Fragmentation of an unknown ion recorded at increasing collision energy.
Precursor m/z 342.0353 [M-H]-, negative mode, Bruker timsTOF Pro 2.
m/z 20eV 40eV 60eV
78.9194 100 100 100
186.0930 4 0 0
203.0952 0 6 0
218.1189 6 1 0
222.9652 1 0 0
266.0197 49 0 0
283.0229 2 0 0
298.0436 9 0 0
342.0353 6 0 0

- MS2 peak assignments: 266.0197 C12H13BrNO-; 78.9194 Br-
- Anyone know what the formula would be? C14H18BrNO4
- Which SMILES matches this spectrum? COc1cc(Br)ccc1C(C)NC(=O)C(C)(C)C(=O)O
